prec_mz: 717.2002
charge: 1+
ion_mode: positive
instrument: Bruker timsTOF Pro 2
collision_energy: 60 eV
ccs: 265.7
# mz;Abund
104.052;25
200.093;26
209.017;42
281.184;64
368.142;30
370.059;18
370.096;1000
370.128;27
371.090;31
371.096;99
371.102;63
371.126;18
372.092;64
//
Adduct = [2M+Na]+
Formula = C15H17N5O3S
Name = N-(5-tert-butyl-1,2,4-oxadiazol-3-yl)-1-phenyl-1H-pyrazole-4-sulfonamide
Smiles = CC(C)(C)c1nc(NS(=O)(=O)c2cnn(-c3ccccc3)c2)no1
